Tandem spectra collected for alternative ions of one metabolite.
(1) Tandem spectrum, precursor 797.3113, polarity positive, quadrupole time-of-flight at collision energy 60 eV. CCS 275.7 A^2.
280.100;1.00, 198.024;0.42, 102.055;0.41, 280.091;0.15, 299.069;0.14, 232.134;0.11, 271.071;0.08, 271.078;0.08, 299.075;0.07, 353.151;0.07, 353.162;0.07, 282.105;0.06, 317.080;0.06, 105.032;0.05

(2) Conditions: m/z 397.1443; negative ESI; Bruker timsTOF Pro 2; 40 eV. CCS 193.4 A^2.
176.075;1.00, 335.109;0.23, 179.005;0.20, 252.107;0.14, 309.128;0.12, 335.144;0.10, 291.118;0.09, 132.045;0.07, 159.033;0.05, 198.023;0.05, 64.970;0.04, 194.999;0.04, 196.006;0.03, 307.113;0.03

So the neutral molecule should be 398.1520 from 797.3113 as [2M+H]+; 398.1516 from 397.1443 as [M-H]-.
FORMULA	C18H26N2O6S
FRAGMENTS	from the [M-H]- precursor, 335.109 C16H19N2O4S-; 309.128 C15H21N2O3S-; 252.107 C13H18NO2S-; 179.005 C8H5NO2S-; 176.075 C7H14NO2S-
NAME	2-({3-[cyclohexyl(methyl)sulfamoyl]phenyl}formamido)-3-hydroxybutanoic acid
SMILES	CC(O)C(NC(=O)c1cccc(S(=O)(=O)N(C)C2CCCCC2)c1)C(=O)O
